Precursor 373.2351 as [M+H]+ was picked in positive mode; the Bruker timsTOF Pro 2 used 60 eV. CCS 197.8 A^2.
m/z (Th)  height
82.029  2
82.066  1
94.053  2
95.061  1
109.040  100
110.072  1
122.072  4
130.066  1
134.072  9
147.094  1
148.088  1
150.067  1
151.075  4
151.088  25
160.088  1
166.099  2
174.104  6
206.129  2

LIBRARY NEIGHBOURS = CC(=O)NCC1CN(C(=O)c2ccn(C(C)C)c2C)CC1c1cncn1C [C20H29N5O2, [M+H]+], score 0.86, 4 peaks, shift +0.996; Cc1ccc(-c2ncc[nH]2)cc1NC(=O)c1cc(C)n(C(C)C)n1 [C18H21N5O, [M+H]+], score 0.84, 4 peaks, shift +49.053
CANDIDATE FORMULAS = C21H31F3O2 (+0.6 ppm), C19H28N6O2 (+1.2 ppm), C24H33FS (-2.4 ppm), C18H32N2O6 (+4.8 ppm), C17H27F3N6 (+7.8 ppm); 44 CHNOPSFCl formulas within 10 ppm
FORMULA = C19H28N6O2
GROUPS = amide, methoxy, pyrrolidine, pyrazole, pyrimidine
SMILES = CCCn1ncc(C(=O)NCC2CC(OC)CN2c2cc(C)ncn2)c1C
